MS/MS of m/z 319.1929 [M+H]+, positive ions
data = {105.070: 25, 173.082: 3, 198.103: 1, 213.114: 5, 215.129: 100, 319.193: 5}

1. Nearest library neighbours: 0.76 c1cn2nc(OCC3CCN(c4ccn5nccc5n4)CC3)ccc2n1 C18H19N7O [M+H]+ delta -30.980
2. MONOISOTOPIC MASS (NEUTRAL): 318.1844
3. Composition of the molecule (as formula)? C20H22N4
4. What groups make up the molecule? benzene ring, pyrrolidine, pyrimidine
5. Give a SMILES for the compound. CC(Nc1nc(N2CCCC2)nc2ccccc12)c1ccccc1
6. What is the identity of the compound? importazole
7. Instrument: Orbitrap ID-X
8. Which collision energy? 45% (normalized)
